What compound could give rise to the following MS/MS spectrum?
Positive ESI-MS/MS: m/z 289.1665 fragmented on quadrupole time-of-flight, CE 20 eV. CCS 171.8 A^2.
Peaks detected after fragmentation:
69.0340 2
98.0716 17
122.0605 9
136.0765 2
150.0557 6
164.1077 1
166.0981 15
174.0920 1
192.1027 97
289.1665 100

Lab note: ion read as [M+H]+, so M = 289.1665 - 1.0073 = 288.1592 Da.
The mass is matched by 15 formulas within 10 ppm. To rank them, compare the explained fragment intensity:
C8H20N10S -0.3 ppm, 100%
C12H21FN4O3 -1.9 ppm, 100%
C15H20N4O2 +2.1 ppm, 100%
C10H21ClN8 +5.0 ppm, 100%
Both C15H20N4O2 and C8H20N10S account for the product ions equally. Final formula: C15H20N4O2 (+2.1 ppm, RDBE 8).
Which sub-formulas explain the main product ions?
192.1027 C11H14NO2+, loss of C4H7N3
166.0981 C8H12N3O+, loss of C7H9NO
150.0557 C8H8NO2+, loss of C7H13N3
122.0605 C7H8NO+, loss of C8H13N3O
98.0716 C4H8N3+, loss of C11H13NO2
Each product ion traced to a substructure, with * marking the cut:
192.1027 *CC(C)C(=O)Nc1ccc(OC)cc1
166.0981 *C(=O)C(C)Cn1nc(C)nc1C
150.0557 *C(=O)Nc1ccc(OC)cc1
122.0605 *Nc1ccc(OC)cc1
This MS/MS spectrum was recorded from COc1ccc(NC(=O)C(C)Cn2nc(C)nc2C)cc1, which has the formula C15H20N4O2.
Heads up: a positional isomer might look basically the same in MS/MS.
